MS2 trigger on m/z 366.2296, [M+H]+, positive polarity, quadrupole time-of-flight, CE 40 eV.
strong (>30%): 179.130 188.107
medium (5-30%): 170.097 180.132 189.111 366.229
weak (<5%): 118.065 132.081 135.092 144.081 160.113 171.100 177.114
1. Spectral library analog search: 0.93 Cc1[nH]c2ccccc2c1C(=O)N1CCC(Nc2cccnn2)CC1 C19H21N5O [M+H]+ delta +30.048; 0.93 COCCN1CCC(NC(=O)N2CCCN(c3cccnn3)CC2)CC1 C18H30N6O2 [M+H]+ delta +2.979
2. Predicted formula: C21H27N5O
3. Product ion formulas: 188.107 C12H14NO+, 179.130 C9H15N4+, 170.097 C12H12N+
4. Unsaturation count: 11
5. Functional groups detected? lactam, benzene ring, piperidine, pyrimidine
6. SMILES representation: CC(Nc1cc(N2CCCCC2)ncn1)c1cccc(N2CCCC2=O)c1
